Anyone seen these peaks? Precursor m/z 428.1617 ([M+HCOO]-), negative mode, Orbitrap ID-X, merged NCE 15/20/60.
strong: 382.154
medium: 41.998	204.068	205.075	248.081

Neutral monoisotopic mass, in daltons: 383.1634
Calculated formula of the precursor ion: C25H22N3O4-
Major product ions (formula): 41.998 CNO-
State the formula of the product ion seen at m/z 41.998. CNO-
Loss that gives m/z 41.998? C24H22N2O3
Do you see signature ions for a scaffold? 41.998 = cyanate
What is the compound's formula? C24H21N3O2
RDBE: 16
What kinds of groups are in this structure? amide, alcohol, benzene ring, pyridine
Annotation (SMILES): O=C(NC(CO)Cc1ccccc1)c1cc(-c2ccncc2)nc2ccccc12
